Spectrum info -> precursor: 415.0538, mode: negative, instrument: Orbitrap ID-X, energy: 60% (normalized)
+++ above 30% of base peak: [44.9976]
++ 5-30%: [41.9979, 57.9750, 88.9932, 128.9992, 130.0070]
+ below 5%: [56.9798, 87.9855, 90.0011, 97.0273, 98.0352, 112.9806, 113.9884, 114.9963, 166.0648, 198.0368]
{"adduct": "[M+HCOO]-", "neutral_mass": "370.0558", "formula": "C17H14N4O2S2", "fragments": "41.9979 CNO-", "smiles": "NC(=O)CSc1nnc(CN2c3ccccc3Sc3ccccc32)o1"}
